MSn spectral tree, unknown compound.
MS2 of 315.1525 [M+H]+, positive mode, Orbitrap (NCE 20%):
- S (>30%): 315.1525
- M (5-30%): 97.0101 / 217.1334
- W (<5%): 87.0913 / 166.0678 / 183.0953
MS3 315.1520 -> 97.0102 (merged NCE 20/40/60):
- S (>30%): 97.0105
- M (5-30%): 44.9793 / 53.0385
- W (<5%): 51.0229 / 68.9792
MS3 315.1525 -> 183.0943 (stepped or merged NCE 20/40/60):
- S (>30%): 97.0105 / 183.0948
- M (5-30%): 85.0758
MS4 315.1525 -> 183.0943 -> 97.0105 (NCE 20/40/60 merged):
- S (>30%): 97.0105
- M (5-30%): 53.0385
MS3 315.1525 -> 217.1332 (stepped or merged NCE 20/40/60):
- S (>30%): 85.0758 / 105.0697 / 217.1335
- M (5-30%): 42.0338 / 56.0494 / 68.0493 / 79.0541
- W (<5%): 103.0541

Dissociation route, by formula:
C18H23N2OS+ -(C13H18N2O)-> C5H5S+
C18H23N2OS+ -(C9H8O)-> C9H15N2S+ -(C4H10N2)-> C5H5S+
C18H23N2OS+ -(C5H6S)-> C13H17N2O+
What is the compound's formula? C18H22N2OS. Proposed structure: Cc1cccc(CC(=O)NC2CCN(Cc3ccsc3)C2)c1.
